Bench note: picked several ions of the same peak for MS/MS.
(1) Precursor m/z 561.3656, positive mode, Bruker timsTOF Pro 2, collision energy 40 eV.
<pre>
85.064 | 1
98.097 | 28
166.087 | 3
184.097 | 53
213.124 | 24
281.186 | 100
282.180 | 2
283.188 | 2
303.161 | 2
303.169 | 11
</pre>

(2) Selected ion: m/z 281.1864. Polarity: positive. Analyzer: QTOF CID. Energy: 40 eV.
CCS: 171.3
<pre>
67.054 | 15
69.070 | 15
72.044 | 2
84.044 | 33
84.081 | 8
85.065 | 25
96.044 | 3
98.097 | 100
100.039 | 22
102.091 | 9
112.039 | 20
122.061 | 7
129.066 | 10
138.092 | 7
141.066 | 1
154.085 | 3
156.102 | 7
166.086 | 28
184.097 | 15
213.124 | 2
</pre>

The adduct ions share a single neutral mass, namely 280.1792 from 561.3656 as [2M+H]+; 280.1791 from 281.1864 as [M+H]+.
FORMULA	C15H24N2O3
FRAGMENTS	from the [M+H]+ precursor, 166.086 C9H12NO2+, 100.039 C4H6NO2+, 98.097 C6H12N+, 85.065 C5H9O+, 84.044 C4H6NO+
SMILES	O=C(NCC1CCCO1)C1CC(=O)N(C2CCCC2)C1
